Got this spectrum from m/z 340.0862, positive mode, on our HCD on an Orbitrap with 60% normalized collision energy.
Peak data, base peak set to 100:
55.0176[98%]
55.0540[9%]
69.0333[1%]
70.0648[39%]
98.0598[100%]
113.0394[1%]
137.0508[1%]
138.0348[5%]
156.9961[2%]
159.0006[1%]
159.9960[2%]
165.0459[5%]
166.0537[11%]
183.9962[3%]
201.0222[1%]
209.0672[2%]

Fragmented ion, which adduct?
[M+H]+
Monoisotopic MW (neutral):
339.0786
What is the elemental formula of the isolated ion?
C15H16ClFN3O3+
Fragment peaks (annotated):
165.0459 C8H6FN2O+; 98.0598 C5H8NO+; 70.0648 C4H8N+; 55.0540 C4H7+; 55.0176 C3H3O+
What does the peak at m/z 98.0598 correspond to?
C5H8NO+
m/z 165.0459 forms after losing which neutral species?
C7H10ClNO2
Candidate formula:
C15H15ClFN3O3
In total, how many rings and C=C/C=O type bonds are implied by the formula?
9
Present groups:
lactam, benzene ring, aryl fluoride, aryl chloride
Compound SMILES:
O=C1CCCC(Cc2nc(COc3ccc(Cl)c(F)c3)no2)N1
Q: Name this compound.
6-({3-[(4-chloro-3-fluorophenoxy)methyl]-1,2,4-oxadiazol-5-yl}methyl)piperidin-2-one
